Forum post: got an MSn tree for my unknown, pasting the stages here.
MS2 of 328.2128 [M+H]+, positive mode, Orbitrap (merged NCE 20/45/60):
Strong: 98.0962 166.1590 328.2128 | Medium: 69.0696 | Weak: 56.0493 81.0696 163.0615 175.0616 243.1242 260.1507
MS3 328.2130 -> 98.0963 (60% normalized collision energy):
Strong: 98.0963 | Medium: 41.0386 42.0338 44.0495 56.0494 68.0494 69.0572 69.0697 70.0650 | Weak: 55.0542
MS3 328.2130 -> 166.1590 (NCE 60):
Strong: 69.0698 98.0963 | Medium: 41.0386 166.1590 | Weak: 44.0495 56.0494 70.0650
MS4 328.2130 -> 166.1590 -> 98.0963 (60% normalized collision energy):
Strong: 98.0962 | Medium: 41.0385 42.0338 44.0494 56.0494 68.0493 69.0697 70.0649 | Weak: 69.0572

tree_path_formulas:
C18H26N5O+ -(C12H14N4O)-> C6H12N+
C18H26N5O+ -(C7H6N4O)-> C11H20N+ -(C5H8)-> C6H12N+
Q: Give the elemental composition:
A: C18H25N5O
Q: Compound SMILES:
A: O=c1ccc(-n2cccn2)nn1CC1CCN(C2CCCC2)CC1
